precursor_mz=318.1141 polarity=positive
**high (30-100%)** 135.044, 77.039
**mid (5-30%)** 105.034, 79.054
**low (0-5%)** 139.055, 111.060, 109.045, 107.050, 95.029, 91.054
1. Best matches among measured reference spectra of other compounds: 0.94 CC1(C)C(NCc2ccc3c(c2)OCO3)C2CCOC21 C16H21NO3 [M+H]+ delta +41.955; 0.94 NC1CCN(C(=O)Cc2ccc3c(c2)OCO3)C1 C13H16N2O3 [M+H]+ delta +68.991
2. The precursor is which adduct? [M+H]+
3. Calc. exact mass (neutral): 317.1063
4. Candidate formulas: C10H16FN7O2S (-0.6 ppm), C17H16FNO4 (+1.5 ppm), C10H13F6N5 (-2.2 ppm), C15H13F2N5O (-6.3 ppm), C15H24ClNS2 (+9.3 ppm); 53 CHNOPSFCl formulas within 10 ppm
5. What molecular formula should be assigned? C17H16FNO4
6. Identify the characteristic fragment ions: 135.044 = methylenedioxybenzyl or methoxybenzoyl; 109.045 = fluorobenzyl; 91.054 = benzyl/tropylium; 77.039 = phenyl
7. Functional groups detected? amide; benzene ring; aryl fluoride
8. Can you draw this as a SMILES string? c1cccc(OC(C)C(=O)NCc2ccc3c(c2)OCO3)c1F
9. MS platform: Bruker timsTOF Pro 2
10. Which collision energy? 60 eV
11. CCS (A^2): 172.2
